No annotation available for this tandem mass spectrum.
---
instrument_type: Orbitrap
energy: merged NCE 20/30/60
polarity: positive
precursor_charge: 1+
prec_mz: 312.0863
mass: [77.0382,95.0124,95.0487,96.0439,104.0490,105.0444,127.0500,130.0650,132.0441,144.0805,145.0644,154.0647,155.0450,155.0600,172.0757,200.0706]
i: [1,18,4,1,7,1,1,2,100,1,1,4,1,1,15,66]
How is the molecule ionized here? [M+H]+
From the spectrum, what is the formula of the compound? C17H13NO5
What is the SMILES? O(Cc1ccccc1NC(=O)c1ccco1)C(=O)c1ccco1
